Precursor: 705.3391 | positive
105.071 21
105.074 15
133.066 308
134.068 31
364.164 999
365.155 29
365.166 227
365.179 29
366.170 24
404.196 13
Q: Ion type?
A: [2M+Na]+
Q: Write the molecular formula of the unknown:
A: C19H23N3O3
Q: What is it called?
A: 2,6-dimethyl-N-[(3R)-1-(3-methyl-1,2-oxazole-5-carbonyl)piperidin-3-yl]benzamide
Q: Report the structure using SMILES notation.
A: C1CCN(C(=O)c2cc(C)no2)CC1NC(=O)c1c(C)cccc1C
Q: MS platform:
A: Bruker timsTOF Pro 2
Q: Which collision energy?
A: 60 eV
Q: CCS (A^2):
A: 264.8
